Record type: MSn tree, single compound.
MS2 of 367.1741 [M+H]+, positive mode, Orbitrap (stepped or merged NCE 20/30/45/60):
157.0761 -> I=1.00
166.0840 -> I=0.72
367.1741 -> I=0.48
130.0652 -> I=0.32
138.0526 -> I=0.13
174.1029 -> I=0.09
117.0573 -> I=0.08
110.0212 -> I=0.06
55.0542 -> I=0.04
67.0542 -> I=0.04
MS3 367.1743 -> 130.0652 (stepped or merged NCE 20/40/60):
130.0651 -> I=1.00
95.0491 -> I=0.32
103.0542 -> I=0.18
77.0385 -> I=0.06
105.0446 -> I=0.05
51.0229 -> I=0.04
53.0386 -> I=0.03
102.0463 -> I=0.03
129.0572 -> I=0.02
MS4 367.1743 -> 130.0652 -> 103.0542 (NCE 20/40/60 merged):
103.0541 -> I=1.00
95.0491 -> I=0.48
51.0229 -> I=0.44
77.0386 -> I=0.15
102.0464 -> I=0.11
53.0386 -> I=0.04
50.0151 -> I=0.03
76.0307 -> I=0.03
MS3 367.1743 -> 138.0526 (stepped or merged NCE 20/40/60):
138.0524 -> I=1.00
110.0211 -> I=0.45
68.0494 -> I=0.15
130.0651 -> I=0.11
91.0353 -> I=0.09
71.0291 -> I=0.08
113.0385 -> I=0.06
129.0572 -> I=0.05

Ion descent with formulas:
C18H22F3N4O+ -(C9H14F3N3O)-> C9H8N+ -(CHN)-> C8H7+
C18H22F3N4O+ -(C13H15N3O)-> C5H7F3N+
Formula: C18H21F3N4O
Smiles: O=C(NCc1ccccc1-n1cccn1)C1CCCN(CC(F)(F)F)C1
